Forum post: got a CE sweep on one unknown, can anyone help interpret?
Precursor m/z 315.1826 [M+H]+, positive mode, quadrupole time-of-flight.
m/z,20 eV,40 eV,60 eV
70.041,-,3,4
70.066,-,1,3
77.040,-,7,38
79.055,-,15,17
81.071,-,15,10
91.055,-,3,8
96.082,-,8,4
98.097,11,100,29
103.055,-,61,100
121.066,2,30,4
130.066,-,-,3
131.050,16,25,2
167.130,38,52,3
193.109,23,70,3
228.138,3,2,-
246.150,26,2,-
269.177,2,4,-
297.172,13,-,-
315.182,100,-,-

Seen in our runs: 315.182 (C17H23N4O2+) tops the low-energy scan, 103.055 (C8H7+) tops the high-energy scan.
Question: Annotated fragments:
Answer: 297.172 C17H21N4O+, 246.150 C15H20NO2+, 193.109 C9H13N4O+, 167.130 C8H15N4+, 131.050 C9H7O+, 121.066 C8H9O+, 103.055 C8H7+, 98.097 C6H12N+
Question: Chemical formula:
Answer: C17H22N4O2
Question: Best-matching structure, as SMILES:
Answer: O=C(C(O)Cc1ccccc1)N1CCCC(Cn2cncn2)C1
Question: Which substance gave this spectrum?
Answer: (2S)-2-hydroxy-3-phenyl-1-{3-[(1H-1,2,4-triazol-1-yl)methyl]piperidin-1-yl}propan-1-one
